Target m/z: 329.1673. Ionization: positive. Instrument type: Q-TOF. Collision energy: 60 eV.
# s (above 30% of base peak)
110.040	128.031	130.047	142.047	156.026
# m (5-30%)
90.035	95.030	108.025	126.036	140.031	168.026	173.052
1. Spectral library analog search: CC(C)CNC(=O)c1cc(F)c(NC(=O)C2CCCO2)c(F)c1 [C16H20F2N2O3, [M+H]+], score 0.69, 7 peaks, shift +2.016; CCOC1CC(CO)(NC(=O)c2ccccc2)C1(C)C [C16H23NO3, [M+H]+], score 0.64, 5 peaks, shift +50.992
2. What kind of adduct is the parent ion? [M+H]+
3. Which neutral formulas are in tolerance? C16H22F2N2O3 (+0.5 ppm), C10H23F2N6O2P (+3.7 ppm), C19H21FN2O2 (+4.0 ppm), C9H25N6O5P (-7.3 ppm), C22H20N2O (+7.5 ppm); 42 CHNOPSFCl formulas within 10 ppm
4. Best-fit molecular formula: C16H22F2N2O3
5. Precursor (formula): C16H23F2N2O3+
6. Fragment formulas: 168.026 C8H4F2NO+; 156.026 C7H4F2NO+; 142.047 C7H6F2N+; 140.031 C7H4F2N+; 130.047 C6H6F2N+; 128.031 C6H4F2N+; 110.040 C6H5FN+; 108.025 C6H3FN+
7. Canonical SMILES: C(=O)(NCC(C)C)c1cc(F)c(NC(=O)COC(C)C)c(F)c1
